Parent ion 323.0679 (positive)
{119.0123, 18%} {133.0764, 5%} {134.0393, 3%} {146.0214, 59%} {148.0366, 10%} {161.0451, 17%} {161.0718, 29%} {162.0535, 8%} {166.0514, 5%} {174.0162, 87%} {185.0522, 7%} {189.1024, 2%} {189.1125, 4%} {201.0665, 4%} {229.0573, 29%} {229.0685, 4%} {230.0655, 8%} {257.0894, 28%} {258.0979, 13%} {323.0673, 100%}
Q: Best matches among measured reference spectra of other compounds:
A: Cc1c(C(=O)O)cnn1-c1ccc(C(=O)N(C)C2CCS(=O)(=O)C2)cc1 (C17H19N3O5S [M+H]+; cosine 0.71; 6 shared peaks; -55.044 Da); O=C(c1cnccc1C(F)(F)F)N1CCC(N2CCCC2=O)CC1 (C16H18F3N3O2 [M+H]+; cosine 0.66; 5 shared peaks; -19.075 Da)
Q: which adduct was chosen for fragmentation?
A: [M+H]+
Q: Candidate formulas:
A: C9H14F4N2O4S (-1.3 ppm), C12H13F3N2O3S (+2.3 ppm), C17H10N2O5 (+5.1 ppm), C10H10F4N6S (-5.4 ppm), C15H16ClN2O2P (-9.8 ppm); 96 CHNOPSFCl formulas within 10 ppm
Q: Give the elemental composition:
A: C12H13F3N2O3S
Q: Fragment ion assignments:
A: 258.0979 C12H13F3N2O+, 257.0894 C12H12F3N2O+, 229.0573 C10H8F3N2O+, 185.0522 C8H7F2N2O+, 174.0162 C7H3F3NO+, 148.0366 C6H5F3N+, 146.0214 C6H3F3N+, 133.0764 C8H9N2+
Q: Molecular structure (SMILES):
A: CN(C(=O)c1ccncc1C(F)(F)F)C1CCS(=O)(=O)C1
Q: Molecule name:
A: N-(1,1-dioxo-1lambda6-thiolan-3-yl)-N-methyl-3-(trifluoromethyl)pyridine-4-carboxamide
Q: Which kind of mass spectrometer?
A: Bruker timsTOF Pro 2
Q: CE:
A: stepped 20/40/60 eV
Q: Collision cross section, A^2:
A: 162.7
